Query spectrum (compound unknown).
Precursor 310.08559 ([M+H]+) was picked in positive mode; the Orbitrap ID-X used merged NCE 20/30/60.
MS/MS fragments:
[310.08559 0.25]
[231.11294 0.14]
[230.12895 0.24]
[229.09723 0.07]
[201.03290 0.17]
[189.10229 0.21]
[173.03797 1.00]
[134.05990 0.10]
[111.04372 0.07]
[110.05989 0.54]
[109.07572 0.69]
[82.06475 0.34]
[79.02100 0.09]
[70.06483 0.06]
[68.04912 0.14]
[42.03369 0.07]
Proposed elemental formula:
C13H15N3O4S
Enter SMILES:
CC1=NS(=O)(=O)NC(C)=C1CC(=O)Nc1cccc(O)c1
